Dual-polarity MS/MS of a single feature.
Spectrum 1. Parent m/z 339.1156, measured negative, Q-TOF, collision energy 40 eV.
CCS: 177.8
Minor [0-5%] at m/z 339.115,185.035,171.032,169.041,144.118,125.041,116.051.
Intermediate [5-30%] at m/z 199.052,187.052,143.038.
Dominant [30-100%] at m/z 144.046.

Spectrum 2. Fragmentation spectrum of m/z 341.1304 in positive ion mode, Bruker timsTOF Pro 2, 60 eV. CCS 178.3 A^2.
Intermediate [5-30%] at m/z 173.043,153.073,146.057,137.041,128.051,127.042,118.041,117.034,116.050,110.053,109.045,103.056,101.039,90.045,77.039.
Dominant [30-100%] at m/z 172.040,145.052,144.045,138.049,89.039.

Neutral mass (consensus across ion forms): 340.1229 from 339.1156 as [M-H]-; 340.1231 from 341.1304 as [M+H]+
Proposed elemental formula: C19H17FN2O3. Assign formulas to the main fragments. from the [M-H]- precursor, 144.046 C9H6NO-; 143.038 C9H5NO-. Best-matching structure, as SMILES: COc1cc(CCNC(=O)c2c[nH]c(=O)c3ccccc23)ccc1F.
